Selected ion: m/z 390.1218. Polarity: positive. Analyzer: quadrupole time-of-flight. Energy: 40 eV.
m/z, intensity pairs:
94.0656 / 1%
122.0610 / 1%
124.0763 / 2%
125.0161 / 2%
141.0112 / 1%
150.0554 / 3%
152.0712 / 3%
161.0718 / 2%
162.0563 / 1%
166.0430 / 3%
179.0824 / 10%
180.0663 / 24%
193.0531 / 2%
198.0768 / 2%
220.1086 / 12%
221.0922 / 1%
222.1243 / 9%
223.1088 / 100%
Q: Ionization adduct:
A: [M+H]+
Q: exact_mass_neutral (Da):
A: 389.1142
Q: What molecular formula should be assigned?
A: C19H20ClN3O4
Q: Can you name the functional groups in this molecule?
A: amide, lactam, benzene ring, piperazine, aryl chloride
Q: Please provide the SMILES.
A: O=C1NCCN(C(=O)c2coc(C3CCOCC3)n2)C1c1ccccc1Cl
